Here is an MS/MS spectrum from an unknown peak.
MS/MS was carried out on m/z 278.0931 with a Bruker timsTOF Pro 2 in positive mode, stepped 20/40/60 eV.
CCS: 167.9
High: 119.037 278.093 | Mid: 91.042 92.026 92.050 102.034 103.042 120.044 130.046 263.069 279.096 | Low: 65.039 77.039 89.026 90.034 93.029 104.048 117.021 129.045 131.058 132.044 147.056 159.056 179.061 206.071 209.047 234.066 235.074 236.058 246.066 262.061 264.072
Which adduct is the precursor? [M+H]+. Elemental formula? C16H11N3O2. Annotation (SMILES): c1cc(Oc2ncnc3ccccc23)c(OC)cc1C#N.
